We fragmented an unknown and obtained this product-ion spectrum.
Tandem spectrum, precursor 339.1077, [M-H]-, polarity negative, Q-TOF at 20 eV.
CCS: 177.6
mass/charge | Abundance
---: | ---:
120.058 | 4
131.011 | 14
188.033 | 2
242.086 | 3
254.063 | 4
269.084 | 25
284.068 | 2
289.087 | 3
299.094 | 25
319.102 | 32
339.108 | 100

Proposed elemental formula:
C15H15F3N4O2
Canonical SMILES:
c1cc(C(=O)N(C)CC2OCCC2c2ncn[nH]2)c(F)c(F)c1F
